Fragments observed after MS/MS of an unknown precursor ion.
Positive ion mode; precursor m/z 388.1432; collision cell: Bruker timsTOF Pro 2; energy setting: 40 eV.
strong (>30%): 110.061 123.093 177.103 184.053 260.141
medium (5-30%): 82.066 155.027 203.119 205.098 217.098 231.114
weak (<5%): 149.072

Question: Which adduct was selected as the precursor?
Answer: [M+H]+
Question: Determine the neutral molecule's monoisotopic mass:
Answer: 387.1350
Question: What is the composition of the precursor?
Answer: C20H23ClN3O3+
Question: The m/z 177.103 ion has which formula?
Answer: C10H13N2O+
Question: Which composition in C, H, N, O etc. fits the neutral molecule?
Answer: C20H22ClN3O3
Question: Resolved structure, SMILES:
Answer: CCN(C(=O)C1CC(=O)N(CCOc2ccccc2Cl)C1)c1cccnc1
Question: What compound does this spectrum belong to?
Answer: 1-[2-(2-chlorophenoxy)ethyl]-N-ethyl-5-oxo-N-(pyridin-3-yl)pyrrolidine-3-carboxamide
